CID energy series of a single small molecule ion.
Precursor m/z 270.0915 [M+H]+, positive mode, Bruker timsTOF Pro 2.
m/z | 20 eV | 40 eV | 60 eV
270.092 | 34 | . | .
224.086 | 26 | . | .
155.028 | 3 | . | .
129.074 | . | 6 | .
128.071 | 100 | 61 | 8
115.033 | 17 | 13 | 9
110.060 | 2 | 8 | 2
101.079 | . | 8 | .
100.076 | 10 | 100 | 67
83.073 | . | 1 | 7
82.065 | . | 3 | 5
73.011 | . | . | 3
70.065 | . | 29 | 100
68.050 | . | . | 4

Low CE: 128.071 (C6H10NO2+) most intense. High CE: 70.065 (C4H8N+) most intense.
FRAGMENTS	224.086 C10H14N3OS+, 128.071 C6H10NO2+, 115.033 C4H7N2S+, 100.076 C5H10NO+, 70.065 C4H8N+
FORMULA	C11H15N3O3S
SMILES	OC(=O)C1CCCN1CC(=O)Nc1nc(C)cs1
